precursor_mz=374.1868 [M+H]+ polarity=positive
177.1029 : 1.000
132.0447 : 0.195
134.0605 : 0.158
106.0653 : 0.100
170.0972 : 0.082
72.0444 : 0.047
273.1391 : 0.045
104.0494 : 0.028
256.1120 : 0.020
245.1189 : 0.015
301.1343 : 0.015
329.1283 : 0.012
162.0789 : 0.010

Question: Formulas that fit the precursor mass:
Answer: C23H23N3O2 (+1.3 ppm), C10H28ClN9O2S (+5.4 ppm), C15H28ClN7S (-5.4 ppm); 69 CHNOPSFCl formulas within 10 ppm
Question: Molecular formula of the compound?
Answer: C23H23N3O2
Question: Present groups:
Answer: amide, aniline nitrogen, benzene ring
Question: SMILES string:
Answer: CN(C)C(=O)c1cccc(NCC(=O)Nc2ccccc2-c2ccccc2)c1
Question: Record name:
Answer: 3-{[({[1,1'-biphenyl]-2-yl}carbamoyl)methyl]amino}-N,N-dimethylbenzamide
Question: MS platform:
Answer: Bruker timsTOF Pro 2
Question: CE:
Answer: 40 eV
Question: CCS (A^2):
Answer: 189.0
